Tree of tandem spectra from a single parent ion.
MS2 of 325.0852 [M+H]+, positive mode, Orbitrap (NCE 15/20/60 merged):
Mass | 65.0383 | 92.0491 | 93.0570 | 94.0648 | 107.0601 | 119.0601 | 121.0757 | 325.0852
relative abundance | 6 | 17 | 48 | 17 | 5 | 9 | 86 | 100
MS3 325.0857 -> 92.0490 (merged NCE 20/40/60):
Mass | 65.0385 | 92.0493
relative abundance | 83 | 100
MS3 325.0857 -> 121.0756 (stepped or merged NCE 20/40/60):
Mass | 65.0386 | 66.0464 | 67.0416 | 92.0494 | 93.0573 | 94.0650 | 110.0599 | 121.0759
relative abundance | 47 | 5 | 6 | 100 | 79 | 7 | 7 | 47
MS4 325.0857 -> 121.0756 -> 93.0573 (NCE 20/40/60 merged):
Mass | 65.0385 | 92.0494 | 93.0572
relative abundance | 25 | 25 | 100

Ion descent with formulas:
C14H17N2O5S+ -(C8H11NO5S)-> C6H6N+
C14H17N2O5S+ -(C7H8O5S)-> C7H9N2+ -(CH2N)-> C6H7N+
Q: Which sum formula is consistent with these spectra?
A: C14H16N2O5S
Q: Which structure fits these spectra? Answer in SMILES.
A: Cc1cc(S(=O)(=O)N(CC(=O)O)Cc2cccnc2)c(C)o1
